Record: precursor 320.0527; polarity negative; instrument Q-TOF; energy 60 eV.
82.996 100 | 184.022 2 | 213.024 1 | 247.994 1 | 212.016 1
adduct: [M-H]-
candidate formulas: C10H11F3N5O2P (-0.8 ppm), C16H16ClNO2S (+3.0 ppm), C9H15F3NO6P (+3.3 ppm), C8H20ClN3O4S2 (+5.0 ppm), C10H21Cl2NO4S (+9.8 ppm); 78 CHNOPSFCl formulas within 10 ppm
formula: C16H16ClNO2S
fragments: 82.996 C4H3S-
smiles: O=C(NC(c1ccc(Cl)cc1)c1cccs1)C1CCOC1
